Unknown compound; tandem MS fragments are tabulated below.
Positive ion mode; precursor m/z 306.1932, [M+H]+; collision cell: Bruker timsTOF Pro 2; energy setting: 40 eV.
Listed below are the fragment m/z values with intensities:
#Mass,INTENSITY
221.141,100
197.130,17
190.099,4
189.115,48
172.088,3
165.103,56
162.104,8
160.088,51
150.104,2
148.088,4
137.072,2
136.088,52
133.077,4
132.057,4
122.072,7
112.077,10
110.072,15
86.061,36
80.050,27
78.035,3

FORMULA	C15H23N5O2
SMILES	C1(c2n[nH]c(C3CC(OC)CN3CC(=O)N3CCC3)n2)CC1
